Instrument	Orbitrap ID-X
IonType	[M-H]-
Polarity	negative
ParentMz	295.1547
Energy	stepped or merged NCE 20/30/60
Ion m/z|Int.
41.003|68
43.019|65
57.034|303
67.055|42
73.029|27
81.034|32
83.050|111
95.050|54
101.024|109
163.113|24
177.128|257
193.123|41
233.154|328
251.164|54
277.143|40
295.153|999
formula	C16H24O5
smiles	CC(=O)CCCC=CC1CC(O)CC1C(O)C=CC(=O)O
